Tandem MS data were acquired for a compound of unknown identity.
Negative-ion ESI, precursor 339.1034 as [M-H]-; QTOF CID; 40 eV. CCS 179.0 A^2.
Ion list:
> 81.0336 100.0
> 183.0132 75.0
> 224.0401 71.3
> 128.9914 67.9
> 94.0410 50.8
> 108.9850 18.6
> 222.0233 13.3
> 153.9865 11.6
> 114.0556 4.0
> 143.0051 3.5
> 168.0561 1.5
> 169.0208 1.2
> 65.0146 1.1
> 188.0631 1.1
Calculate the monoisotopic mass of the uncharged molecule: 340.1102
Precursor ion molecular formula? C15H17ClFN4O2-
Which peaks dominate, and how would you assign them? 224.0401 C10H8ClFN3-; 222.0233 C10H6ClFN3-; 143.0051 C7H5ClF-; 128.9914 C6H3ClF-; 114.0556 C5H8NO2-; 108.9850 C6H2Cl-; 94.0410 C4H4N3-; 81.0336 C5H5O-
Deduce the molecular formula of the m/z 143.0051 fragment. C7H5ClF-
Loss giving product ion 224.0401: C5H9NO2
Formula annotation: C15H18ClFN4O2
How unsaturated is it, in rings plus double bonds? 8
Functional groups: alcohol; urea; benzene ring; pyrazole; aryl fluoride; aryl chloride
Connectivity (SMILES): CC(C)(O)CNC(=O)Nc1ccnn1Cc1ccc(Cl)c(F)c1
Common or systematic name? 1-{1-[(4-chloro-3-fluorophenyl)methyl]-1H-pyrazol-5-yl}-3-(2-hydroxy-2-methylpropyl)urea
